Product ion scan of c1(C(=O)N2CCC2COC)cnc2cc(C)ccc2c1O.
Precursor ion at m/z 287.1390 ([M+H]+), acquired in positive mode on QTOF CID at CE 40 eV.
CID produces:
m/z=130.077, I=9
m/z=142.068, I=10 (C10H8N+)
m/z=158.060, I=12 (C10H8NO+)
m/z=186.057, I=100 (C11H8NO2+)
CCS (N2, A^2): 165.1
